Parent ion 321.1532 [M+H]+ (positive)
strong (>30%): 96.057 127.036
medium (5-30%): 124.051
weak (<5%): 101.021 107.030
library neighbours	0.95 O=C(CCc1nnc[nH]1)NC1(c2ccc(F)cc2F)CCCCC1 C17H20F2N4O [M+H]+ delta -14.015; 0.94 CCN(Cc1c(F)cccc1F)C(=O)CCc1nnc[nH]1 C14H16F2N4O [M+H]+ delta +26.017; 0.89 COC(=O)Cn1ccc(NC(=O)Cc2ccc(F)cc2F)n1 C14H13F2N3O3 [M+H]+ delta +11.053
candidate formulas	C15H25FO4S (+0.5 ppm), C8H20ClF3N8 (+2.4 ppm), C16H18F2N4O (+3.3 ppm), C10H20F4N4O3 (-3.8 ppm), C11H18F6N4 (+7.4 ppm); 34 CHNOPSFCl formulas within 10 ppm
formula	C16H18F2N4O
fragments	127.036 C7H5F2+; 124.051 C5H6N3O+
smiles	O=C(CCc1nnc[nH]1)NC1(c2ccc(F)cc2F)CCCC1
instrument	Bruker timsTOF Pro 2
collision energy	60 eV
ccs	174.9
